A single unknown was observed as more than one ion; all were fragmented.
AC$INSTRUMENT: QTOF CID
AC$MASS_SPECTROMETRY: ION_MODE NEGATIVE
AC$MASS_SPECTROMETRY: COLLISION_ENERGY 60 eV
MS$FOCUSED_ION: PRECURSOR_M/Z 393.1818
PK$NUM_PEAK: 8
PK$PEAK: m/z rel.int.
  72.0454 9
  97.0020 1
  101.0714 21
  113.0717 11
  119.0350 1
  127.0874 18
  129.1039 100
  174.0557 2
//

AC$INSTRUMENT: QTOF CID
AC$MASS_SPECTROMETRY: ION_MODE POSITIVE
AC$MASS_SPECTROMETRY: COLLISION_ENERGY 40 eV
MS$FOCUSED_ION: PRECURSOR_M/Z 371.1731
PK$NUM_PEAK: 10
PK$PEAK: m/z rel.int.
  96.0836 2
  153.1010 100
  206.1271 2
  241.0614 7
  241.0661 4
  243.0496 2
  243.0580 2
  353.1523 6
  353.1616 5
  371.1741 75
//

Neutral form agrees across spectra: 348.1836 from 393.1818 as [M+HCOO]-, 348.1839 from 371.1731 as [M+Na]+.
formula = C14H28N4O4S
fragments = from the [M+Na]+ precursor, 353.1616 C14H26N4NaO3S+; 241.0614 C8H14N2NaO3S+; 153.1010 C6H14N2NaO+
smiles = N1(S(C)(=O)=O)CCC(CNC(=O)N(CC)CC(=O)NCC)CC1
